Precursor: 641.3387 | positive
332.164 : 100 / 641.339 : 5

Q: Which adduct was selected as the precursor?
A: [2M+Na]+
Q: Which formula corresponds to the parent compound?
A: C17H24FNO3
Q: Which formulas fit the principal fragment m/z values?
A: 332.164 C17H24FNNaO3+
Q: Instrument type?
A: Bruker timsTOF Pro 2
Q: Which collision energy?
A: 20 eV
Q: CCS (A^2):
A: 253.0
